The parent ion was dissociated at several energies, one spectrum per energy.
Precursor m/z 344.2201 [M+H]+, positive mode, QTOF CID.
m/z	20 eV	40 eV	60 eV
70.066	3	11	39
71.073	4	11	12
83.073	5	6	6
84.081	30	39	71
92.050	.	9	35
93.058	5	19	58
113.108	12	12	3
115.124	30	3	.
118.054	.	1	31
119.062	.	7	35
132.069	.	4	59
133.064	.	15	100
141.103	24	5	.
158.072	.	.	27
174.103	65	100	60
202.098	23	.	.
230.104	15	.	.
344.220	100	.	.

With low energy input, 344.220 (C17H26N7O+) is the prominent product ion; with high energy input, 133.064 (C9H9O+) is.
- Annotate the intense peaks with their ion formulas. 230.104 C11H12N5O+; 141.103 C7H13N2O+; 133.064 C9H9O+; 115.124 C6H15N2+; 113.108 C6H13N2+; 93.058 C6H7N+; 92.050 C6H6N+; 84.081 C5H10N+
- Determine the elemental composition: C17H25N7O
- Structure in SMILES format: CCC(Nc1nnnn1-c1ccccc1)C(=O)N1CCCC(NC)C1
